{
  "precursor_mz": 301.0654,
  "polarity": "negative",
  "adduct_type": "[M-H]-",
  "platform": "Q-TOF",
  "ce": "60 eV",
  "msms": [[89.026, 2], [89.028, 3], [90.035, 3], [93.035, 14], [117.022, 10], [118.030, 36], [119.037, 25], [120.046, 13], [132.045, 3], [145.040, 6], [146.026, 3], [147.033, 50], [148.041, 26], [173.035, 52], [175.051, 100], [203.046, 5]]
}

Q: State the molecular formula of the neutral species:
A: C15H14N2O3S
Q: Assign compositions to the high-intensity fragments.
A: 175.051 C9H7N2O2-, 173.035 C9H5N2O2-, 148.041 C8H6NO2-, 147.033 C8H5NO2-, 118.030 C7H4NO-
Q: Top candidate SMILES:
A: O=C1COc2cc(C(=O)NCCc3ccsc3)ccc2N1
